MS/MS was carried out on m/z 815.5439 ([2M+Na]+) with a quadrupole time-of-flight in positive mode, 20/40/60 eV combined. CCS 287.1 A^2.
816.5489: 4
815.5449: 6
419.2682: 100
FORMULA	C25H36N2O2
RDBE	9
